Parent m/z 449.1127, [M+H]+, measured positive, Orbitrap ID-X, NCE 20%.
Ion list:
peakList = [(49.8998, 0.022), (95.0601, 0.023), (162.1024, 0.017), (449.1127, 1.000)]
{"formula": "C20H24N4O2S3", "smiles": "CC(C)(C)c1csc(-c2csc(S(=O)(=O)N3CCN(c4ccccn4)CC3)c2)n1", "name": "1-{[4-(4-TERT-BUTYL-1,3-THIAZOL-2-YL)THIOPHEN-2-YL]SULFONYL}-4-(PYRIDIN-2-YL)PIPERAZINE"}
